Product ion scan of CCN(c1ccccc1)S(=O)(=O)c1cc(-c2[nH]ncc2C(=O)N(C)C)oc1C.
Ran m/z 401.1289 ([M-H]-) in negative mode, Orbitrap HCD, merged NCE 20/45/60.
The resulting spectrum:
64.006 10 C3N2-
120.081 7 C8H10N-
144.032 17
145.040 31
160.063 6
164.046 13
172.027 61
202.061 11 C10H8N3O2-
217.085 71 C11H11N3O2-
232.071 5
281.047 6
401.129 100 C19H21N4O4S-
